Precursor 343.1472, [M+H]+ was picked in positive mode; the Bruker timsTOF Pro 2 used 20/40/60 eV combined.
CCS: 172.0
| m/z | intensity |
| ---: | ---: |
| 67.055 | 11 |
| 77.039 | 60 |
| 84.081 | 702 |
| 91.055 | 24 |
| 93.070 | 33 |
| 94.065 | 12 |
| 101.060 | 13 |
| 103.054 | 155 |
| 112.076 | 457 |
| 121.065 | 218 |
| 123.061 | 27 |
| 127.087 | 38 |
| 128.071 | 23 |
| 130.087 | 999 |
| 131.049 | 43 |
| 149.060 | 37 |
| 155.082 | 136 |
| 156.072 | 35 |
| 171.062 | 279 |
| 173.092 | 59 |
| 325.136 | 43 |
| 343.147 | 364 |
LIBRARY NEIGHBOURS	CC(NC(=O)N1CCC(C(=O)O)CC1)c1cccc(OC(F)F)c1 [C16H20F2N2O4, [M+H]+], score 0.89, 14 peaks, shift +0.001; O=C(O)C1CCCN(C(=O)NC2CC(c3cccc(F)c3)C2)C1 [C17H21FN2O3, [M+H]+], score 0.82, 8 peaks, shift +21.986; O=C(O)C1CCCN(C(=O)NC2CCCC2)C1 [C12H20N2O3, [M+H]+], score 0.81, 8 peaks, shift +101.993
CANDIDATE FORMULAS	C16H20F2N2O4 (+2.4 ppm), C21H23ClO2 (+3.7 ppm), C17H21F3N2S (+6.3 ppm); 65 CHNOPSFCl formulas within 10 ppm
FORMULA	C16H20F2N2O4
FRAGMENTS	130.087 C6H12NO2+, 112.076 C6H10NO+, 84.081 C5H10N+
SMILES	FC(F)Oc1cccc(C(C)NC(=O)N2CCCC(C(=O)O)C2)c1
